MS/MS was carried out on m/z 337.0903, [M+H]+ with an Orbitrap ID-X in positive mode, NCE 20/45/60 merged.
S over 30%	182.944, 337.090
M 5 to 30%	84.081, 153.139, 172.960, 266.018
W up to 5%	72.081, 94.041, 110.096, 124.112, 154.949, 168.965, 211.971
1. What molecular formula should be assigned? C16H21BrN2O
2. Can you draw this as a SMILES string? O=C(c1cccc(Br)c1)N1CCC(N2CCCC2)CC1
